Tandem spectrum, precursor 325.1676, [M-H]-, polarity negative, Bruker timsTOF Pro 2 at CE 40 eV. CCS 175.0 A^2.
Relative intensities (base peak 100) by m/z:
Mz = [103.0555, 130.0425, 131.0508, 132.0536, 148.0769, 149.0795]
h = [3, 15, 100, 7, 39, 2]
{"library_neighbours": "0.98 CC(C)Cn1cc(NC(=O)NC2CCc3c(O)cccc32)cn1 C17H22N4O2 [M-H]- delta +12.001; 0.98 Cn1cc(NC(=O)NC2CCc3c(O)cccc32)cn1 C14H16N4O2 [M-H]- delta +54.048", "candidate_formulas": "C18H22N4O2 (+1.8 ppm), C14H28ClFN2O3 (-7.3 ppm), C11H27FN6S2 (+8.0 ppm), C11H27N4O5P (+9.1 ppm), C13H20F2N8 (-9.3 ppm); 32 CHNOPSFCl formulas within 10 ppm", "formula": "C18H22N4O2", "name": "1-{[6-(dimethylamino)pyridin-2-yl]methyl}-3-(4-hydroxy-2,3-dihydro-1H-inden-1-yl)urea", "smiles": "CN(C)c1cccc(CNC(=O)NC2CCc3c(O)cccc32)n1"}
